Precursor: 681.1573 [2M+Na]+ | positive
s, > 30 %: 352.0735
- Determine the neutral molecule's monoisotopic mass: 329.0834
- Give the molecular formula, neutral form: C16H15N3O3S
- MS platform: Bruker timsTOF Pro 2
- Collision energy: 20/40/60 eV combined
- CCS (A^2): 234.7
